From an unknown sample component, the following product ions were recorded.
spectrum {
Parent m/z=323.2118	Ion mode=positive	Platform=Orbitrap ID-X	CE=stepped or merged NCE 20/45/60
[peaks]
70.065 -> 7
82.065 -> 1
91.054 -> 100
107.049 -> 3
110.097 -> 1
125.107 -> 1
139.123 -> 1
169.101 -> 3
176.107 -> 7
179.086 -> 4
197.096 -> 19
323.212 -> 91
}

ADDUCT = [M+H]+
FORMULA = C21H26N2O
SMILES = c1ccccc1COc1ccccc1CNC1CN2CCC1CC2
